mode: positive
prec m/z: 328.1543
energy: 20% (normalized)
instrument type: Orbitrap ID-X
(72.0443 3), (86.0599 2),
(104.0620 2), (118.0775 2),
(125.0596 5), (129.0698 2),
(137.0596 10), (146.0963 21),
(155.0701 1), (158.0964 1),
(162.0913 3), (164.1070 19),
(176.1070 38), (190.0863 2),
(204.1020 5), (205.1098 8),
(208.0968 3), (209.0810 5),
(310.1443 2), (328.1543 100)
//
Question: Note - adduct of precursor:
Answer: [M+H]+
Question: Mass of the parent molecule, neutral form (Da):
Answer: 327.1471
Question: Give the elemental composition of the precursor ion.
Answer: C19H22NO4+
Question: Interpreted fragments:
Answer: 176.1070 C11H14NO+, 164.1070 C10H14NO+, 146.0963 C10H12N+
Question: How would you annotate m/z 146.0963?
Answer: C10H12N+
Question: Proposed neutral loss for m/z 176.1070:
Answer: C8H8O3
Question: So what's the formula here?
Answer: C19H21NO4
Question: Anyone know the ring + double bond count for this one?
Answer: 10
Question: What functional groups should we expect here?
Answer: amide, methoxy, benzene ring, morpholine
Question: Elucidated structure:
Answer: COc1ccccc1OCC(=O)N1CCOC(c2ccccc2)C1
